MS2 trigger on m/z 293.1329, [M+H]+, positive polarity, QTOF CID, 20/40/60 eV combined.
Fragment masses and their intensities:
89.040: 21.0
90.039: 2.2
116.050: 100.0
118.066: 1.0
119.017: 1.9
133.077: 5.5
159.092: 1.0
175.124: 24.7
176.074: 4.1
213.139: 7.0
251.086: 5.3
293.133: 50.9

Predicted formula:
C15H20N2O2S
Detected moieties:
tertiary amine; nitrile; benzene ring
Proposed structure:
CCCN(Cc1ccccc1C#N)C1CCS(=O)(=O)C1
